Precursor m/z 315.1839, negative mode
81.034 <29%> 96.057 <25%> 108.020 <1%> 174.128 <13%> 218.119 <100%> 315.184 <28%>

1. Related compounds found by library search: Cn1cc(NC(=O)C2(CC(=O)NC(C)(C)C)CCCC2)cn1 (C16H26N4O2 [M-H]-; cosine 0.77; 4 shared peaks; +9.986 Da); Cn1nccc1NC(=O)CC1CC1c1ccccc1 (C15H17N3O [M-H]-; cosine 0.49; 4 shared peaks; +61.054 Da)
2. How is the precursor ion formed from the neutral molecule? [M-H]-
3. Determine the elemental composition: C17H24N4O2
4. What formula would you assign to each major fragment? 218.119 C13H16NO2-, 174.128 C12H16N-, 96.057 C4H6N3-
5. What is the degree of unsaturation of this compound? 8
6. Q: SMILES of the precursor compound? Cn1ccc(NC(=O)CNC(=O)C23CC4CC(CC(C4)C2)C3)n1
7. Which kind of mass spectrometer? Bruker timsTOF Pro 2
8. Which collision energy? 40 eV
9. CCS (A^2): 187.2
